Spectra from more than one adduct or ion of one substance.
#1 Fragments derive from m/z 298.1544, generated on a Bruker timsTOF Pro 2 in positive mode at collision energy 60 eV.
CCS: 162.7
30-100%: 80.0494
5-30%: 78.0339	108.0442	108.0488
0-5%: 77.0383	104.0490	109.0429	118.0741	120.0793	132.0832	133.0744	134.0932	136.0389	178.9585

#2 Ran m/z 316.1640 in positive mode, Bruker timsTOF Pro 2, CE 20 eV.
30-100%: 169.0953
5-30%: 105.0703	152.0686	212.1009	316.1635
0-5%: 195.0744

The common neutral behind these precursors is 315.1577 from 298.1544 as [M+H-H2O]+; 315.1567 from 316.1640 as [M+H]+.
Q: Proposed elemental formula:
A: C15H20F3N3O
Q: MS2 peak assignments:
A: from the [M+H-H2O]+ precursor, 120.0793 C8H10N+, 80.0494 C5H6N+, 78.0339 C5H4N+
Q: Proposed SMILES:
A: CC(NC(=O)NC1CCN(CC(F)(F)F)C1)c1ccccc1
